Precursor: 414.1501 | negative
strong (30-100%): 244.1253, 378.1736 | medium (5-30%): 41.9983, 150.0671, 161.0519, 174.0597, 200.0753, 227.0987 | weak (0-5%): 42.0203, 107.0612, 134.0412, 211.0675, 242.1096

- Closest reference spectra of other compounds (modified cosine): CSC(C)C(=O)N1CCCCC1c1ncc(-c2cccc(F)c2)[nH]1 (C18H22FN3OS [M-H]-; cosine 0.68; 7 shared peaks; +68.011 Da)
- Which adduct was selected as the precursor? [M+Cl]-
- Give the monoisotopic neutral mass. 379.1808
- Formulas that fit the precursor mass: C21H22FN5O (-0.4 ppm), C15H29F4NO3S (+0.7 ppm), C13H26FN7O3S (+1.3 ppm), C12H25N7O7 (-2.2 ppm), C9H25F3N9O2P (-3.7 ppm); 32 CHNOPSFCl formulas within 5 ppm
- What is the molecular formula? C21H22FN5O
- Top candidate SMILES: O=C(CCc1cncnc1)N1CCCCC1c1ncc(-c2cccc(F)c2)[nH]1
- Instrument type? Orbitrap ID-X, MSn scans merged into one pseudo-MS2
- CE: merged NCE 15/20/40/60
